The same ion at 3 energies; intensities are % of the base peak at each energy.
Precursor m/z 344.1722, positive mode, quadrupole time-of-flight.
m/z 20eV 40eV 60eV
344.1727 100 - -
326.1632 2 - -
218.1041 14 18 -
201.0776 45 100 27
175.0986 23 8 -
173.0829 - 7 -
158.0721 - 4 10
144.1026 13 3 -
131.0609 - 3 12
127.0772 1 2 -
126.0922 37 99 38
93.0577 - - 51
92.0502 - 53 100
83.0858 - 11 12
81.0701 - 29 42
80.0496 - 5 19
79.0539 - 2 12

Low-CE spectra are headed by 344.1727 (C17H22N5O3+); high-CE spectra are headed by 92.0502 (C6H6N+).
adduct: [M+H]+
formula: C17H21N5O3
smiles: O=C(Nc1cnn(Cc2cccnc2)c1)NC1CCC(C(=O)O)CC1
name: 4-[({1-[(pyridin-3-yl)methyl]-1H-pyrazol-4-yl}carbamoyl)amino]cyclohexane-1-carboxylic acid
